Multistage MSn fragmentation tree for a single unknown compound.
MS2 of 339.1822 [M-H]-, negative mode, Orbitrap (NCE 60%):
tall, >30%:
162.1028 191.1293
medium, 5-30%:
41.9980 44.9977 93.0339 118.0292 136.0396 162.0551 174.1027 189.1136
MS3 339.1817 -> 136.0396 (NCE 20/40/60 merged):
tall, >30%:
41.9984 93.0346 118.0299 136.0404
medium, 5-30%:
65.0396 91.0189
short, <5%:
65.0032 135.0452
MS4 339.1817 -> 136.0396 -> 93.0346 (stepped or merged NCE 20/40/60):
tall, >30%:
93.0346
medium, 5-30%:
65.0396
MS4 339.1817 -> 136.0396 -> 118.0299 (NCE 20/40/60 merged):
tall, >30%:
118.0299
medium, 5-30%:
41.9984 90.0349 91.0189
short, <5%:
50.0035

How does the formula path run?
C19H23N4O2- -(C12H17N3)-> C7H6NO2- -(CHNO)-> C6H5O-
C19H23N4O2- -(C12H17N3)-> C7H6NO2- -(H2O)-> C7H4NO-
1. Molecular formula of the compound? C19H24N4O2
2. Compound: 4-(5-CYCLOPROPYL-4H-1,2,4-TRIAZOL-3-YL)-1-(2-ETHOXYBENZOYL)PIPERIDINE
3. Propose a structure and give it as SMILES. CCOc1ccccc1C(=O)N1CCC(c2nc(C3CC3)n[nH]2)CC1
